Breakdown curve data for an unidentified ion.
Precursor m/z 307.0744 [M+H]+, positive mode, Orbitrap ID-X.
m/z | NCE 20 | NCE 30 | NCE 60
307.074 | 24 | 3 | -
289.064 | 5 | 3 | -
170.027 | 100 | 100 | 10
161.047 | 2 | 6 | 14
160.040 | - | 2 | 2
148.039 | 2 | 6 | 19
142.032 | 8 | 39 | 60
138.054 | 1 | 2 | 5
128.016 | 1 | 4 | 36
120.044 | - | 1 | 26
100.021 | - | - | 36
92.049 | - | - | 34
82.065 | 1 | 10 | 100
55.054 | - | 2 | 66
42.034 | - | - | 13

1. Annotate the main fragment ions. 170.027 C7H8NO2S+, 161.047 C9H7NO2+, 148.039 C8H6NO2+, 142.032 C6H8NOS+, 128.016 C5H6NOS+, 120.044 C7H6NO+, 100.021 C4H6NS+, 92.049 C6H6N+
2. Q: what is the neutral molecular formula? C14H14N2O4S
3. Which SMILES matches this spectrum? Cc1nc(SCC(=O)Nc2ccc3c(c2)OCO3)oc1C
